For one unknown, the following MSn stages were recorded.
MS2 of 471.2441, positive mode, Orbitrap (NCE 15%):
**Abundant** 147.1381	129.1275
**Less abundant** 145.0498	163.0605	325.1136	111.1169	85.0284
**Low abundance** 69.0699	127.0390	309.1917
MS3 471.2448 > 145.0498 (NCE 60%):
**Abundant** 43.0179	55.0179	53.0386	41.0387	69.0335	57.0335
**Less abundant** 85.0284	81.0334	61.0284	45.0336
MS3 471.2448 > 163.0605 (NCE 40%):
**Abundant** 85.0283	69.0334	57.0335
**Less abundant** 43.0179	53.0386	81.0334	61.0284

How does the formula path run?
C20H39O12+ -(C14H30O8)-> C6H9O4+
C20H39O12+ -(C14H28O7)-> C6H11O5+
{"adduct": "[M+H]+", "formula": "C20H38O12", "class": "Lipids and lipid-like molecules > Fatty Acyls > Fatty acyl glycosides", "smiles": "CC(C)CCC(O)CCOC1OC(CO)C(O)C(O)C1OC1OC(CO)C(O)C(O)C1O"}
